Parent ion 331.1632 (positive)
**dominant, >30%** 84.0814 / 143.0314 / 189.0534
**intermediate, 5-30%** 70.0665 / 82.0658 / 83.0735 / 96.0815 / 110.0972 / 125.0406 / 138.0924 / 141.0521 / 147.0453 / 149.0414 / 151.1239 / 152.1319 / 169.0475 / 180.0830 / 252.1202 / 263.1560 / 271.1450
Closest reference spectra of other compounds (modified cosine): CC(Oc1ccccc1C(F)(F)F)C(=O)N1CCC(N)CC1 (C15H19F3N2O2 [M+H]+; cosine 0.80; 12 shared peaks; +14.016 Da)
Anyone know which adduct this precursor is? [M+H]+
Suggest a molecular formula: C16H21F3N2O2
Formula, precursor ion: C16H22F3N2O2+
Fragment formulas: 189.0534 C9H8F3O+, 152.1319 C9H16N2+, 147.0453 C9H7O2+, 110.0972 C7H12N+, 96.0815 C6H10N+, 84.0814 C5H10N+, 83.0735 C5H9N+, 82.0658 C5H8N+
How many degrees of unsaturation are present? 6
Give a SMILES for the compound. CNC1CCN(C(=O)C(C)Oc2ccccc2C(F)(F)F)CC1
MS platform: Bruker timsTOF Pro 2
Energy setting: 40 eV
Collision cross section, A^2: 165.6
